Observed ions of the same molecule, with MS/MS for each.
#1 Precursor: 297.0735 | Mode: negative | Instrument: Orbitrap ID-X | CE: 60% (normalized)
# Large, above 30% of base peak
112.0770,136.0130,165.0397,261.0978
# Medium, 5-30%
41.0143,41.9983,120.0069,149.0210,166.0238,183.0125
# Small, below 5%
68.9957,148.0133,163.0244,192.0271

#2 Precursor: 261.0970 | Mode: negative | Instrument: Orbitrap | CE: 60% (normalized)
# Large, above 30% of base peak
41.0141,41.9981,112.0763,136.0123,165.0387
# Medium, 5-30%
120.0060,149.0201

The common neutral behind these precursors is 262.1041 from 297.0735 as [M+Cl]-, 262.1043 from 261.0970 as [M-H]-.
formula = C10H13F3N4O
fragments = from the [M-H]- precursor, 165.0387 C4H4F3N4-; 136.0123 C3HF3N3-; 112.0763 C6H10NO-; 41.9981 CNO-
smiles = O=C(NCc1nc(C(F)(F)F)n[nH]1)C1CCCC1
